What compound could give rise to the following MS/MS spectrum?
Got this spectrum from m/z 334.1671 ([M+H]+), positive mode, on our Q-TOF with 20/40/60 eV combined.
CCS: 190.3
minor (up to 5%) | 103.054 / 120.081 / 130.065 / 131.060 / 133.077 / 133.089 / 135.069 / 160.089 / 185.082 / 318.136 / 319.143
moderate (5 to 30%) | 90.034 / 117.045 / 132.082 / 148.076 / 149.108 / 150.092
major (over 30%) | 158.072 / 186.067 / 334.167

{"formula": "C19H19N5O", "smiles": "Cc1nnc(-c2ccc(C(=O)Nc3ccc4c(c3)N(C)CC4)cc2)[nH]1"}
